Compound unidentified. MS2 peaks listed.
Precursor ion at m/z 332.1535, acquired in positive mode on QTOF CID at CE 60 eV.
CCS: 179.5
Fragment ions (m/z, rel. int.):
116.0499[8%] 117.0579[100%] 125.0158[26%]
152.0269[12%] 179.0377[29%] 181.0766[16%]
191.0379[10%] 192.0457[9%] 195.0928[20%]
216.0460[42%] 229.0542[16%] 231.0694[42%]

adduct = [M+H]+
formula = C18H22ClN3O
smiles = CCC(C)C(=O)N1CCCC1c1nc(-c2ccccc2Cl)c[nH]1
